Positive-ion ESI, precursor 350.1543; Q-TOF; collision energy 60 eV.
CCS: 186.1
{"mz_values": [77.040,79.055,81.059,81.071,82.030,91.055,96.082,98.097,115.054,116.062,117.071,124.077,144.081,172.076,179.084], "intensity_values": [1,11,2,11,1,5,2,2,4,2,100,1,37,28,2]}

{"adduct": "[M+H]+", "neutral_mass": "349.1460", "formula": "C17H23N3O3S", "precursor_ion": "C17H24N3O3S+", "fragments": "172.076 C11H10NO+, 144.081 C10H10N+, 115.054 C9H7+, 81.071 C6H9+, 79.055 C6H7+", "smiles": "NS(=O)(=O)CC1CCCN(C(=O)c2cc3c(C)cc(C)cc3[nH]2)C1"}
